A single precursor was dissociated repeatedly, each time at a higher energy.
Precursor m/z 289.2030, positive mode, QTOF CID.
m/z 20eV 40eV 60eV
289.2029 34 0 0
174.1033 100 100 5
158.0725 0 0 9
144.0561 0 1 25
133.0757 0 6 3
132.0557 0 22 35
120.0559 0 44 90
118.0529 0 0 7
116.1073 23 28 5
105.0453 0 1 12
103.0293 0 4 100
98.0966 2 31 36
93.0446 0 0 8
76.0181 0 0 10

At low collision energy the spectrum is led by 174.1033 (C10H12N3+); at high energy, 103.0293 (C6H3N2+) takes over.
What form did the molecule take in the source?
[M+H]+
For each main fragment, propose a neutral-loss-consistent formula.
174.1033 C10H12N3+; 132.0557 C7H6N3+; 120.0559 C6H6N3+; 116.1073 C6H14NO+; 105.0453 C6H5N2+; 103.0293 C6H3N2+; 98.0966 C6H12N+; 76.0181 C5H2N+
Assigned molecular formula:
C16H24N4O
Output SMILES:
CC1CN(C(C)(C)CNc2ccc(C#N)cn2)CC(C)O1
Name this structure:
6-{[2-(2,6-dimethylmorpholin-4-yl)-2-methylpropyl]amino}pyridine-3-carbonitrile
